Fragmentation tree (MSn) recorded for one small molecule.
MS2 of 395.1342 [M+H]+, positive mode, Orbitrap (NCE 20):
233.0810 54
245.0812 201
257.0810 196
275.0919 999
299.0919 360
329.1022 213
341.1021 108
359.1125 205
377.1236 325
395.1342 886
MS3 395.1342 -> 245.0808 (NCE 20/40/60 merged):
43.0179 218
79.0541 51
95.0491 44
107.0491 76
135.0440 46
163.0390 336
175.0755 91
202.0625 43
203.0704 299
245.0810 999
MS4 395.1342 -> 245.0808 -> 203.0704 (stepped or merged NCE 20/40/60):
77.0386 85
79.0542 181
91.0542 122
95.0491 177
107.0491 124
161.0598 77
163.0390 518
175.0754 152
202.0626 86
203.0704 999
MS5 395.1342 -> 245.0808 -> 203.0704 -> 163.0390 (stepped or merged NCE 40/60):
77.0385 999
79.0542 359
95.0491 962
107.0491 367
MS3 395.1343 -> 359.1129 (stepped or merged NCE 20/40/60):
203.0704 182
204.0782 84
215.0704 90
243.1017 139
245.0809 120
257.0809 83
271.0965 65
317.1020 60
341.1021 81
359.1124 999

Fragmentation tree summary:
C19H23O9+ -(C5H10O5)-> C14H13O4+ -(C2H2O)-> C12H11O3+ -(C3H4)-> C9H7O3+
C19H23O9+ -(H4O2)-> C19H19O7+
Formula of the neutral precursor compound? C19H22O9
Compound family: Organooxygen compounds / Carbohydrates and carbohydrate conjugates
Which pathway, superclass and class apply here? Polyketides; Chromanes; Chromones
Give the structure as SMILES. CC(=O)Cc1cc(=O)c2c(C)cc(O)c(C3OC(CO)C(O)C(O)C3O)c2o1
Name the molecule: Aloeresin B
